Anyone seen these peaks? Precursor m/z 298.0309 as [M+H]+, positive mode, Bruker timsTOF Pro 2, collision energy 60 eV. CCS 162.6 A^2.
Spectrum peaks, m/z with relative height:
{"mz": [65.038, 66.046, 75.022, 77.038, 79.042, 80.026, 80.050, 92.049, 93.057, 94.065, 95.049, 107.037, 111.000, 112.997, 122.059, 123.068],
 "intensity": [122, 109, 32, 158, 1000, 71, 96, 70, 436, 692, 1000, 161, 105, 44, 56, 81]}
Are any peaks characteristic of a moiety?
77.038 = phenyl
Best-fit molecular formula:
C13H12ClNO3S
What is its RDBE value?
8
Inferred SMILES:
COc1cccc(NS(=O)(=O)c2cccc(Cl)c2)c1
Name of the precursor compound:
3-chloro-N-(3-methoxyphenyl)benzene-1-sulfonamide
